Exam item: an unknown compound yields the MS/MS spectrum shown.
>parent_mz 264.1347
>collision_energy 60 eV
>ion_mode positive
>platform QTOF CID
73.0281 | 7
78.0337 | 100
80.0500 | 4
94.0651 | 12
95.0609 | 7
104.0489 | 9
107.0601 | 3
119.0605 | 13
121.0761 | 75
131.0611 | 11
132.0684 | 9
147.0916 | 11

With [M+H]+ as the ion type, we get M = 264.1347 - 1.0073 = 263.1274.
Mass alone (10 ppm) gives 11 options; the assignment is C13H17N3O3, error +1.6 ppm, RDBE 7.
With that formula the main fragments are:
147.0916 C9H11N2+, loss of C4H7NO3
132.0684 C8H8N2+, loss of C5H10NO3
131.0611 C8H7N2+, loss of C5H11NO3
121.0761 C7H9N2+, loss of C6H9NO3
119.0605 C7H7N2+, loss of C6H11NO3
104.0489 C7H6N+, loss of C6H12N2O3
95.0609 C5H7N2+, loss of C8H11NO3
94.0651 C6H8N+, loss of C7H10N2O3
78.0337 C5H4N+, loss of C8H14N2O3
Compound: O=C(O)CCC(=O)N1CCN(c2ccccn2)CC1; Formula: C13H17N3O3
